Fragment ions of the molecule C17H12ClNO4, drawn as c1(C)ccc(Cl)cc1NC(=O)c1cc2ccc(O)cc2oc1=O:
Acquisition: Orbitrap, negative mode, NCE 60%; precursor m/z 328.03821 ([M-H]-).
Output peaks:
tall (30-100%): [133.02828 [C8H5O2-] 161.02297 [C9H5O3-]]
medium (5-30%): [117.03356 [C8H5O-] 123.04404]
short (0-5%): [89.03875 [C7H5-] 95.04922 132.02051 [C8H4O2-] 140.02628 [C7H7ClN-] 200.02534 216.05682 242.03572 284.04605 [C16H11ClNO2-]]
